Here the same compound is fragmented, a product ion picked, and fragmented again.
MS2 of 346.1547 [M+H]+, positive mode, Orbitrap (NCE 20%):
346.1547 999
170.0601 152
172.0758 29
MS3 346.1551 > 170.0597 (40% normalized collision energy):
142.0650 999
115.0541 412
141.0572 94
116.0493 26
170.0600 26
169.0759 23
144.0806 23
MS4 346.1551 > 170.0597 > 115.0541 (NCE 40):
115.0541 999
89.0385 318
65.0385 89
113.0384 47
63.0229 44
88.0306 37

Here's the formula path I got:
C21H20N3O2+ -(C10H12N2O)-> C11H8NO+ -(C2HNO)-> C9H7+
Question: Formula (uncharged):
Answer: C21H19N3O2
Question: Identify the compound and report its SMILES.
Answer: c1(C(=O)N2Cc3ccccc3CC2C(N)=O)ccc2nccc(C)c2c1
